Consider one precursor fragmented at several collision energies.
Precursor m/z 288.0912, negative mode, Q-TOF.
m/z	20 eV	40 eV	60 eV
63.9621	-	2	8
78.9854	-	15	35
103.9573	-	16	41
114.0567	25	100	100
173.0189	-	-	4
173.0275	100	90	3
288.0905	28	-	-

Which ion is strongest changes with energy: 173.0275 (C7H9O3S-) at the low end, 114.0567 (C5H8NO2-) at the high end.
- Fragmented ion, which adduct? [M-H]-
- Molecular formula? C12H19NO5S
- Canonical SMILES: C1(S(=O)(=O)CC(=O)N2CCC(C(=O)O)C2)CCCC1
